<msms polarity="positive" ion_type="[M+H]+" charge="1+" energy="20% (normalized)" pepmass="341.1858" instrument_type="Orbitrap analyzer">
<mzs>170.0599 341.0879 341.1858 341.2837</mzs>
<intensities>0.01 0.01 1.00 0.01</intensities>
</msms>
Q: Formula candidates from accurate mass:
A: C20H24N2O3 (-0.5 ppm), C14H25N6O2P (+2.5 ppm), C15H33ClN2S2 (+3.4 ppm); 19 CHNOPSFCl formulas within 5 ppm
Q: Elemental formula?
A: C20H24N2O3
